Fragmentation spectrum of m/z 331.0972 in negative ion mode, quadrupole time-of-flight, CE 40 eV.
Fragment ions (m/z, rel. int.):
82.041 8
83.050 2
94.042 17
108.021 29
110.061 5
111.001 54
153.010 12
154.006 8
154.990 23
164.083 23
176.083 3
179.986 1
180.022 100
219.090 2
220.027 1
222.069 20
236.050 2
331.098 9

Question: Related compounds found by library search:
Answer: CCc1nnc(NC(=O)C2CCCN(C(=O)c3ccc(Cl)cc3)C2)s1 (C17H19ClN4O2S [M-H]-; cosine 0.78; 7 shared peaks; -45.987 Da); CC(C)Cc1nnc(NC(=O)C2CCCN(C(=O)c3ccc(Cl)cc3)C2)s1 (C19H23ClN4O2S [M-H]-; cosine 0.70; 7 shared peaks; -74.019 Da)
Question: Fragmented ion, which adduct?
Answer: [M-H]-
Question: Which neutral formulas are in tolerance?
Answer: C11H20ClF3N4S (-1.4 ppm), C16H17ClN4O2 (+1.4 ppm), C15H21ClO6 (+5.5 ppm), C9H13F5N6O2 (+7.4 ppm); 80 CHNOPSFCl formulas within 10 ppm
Question: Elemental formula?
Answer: C16H17ClN4O2
Question: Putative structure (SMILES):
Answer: O=C(Nc1cn[nH]c1)C1CCCN(C(=O)c2ccc(Cl)cc2)C1
Question: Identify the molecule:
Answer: 1-(4-chlorobenzoyl)-N-(1H-pyrazol-4-yl)piperidine-3-carboxamide
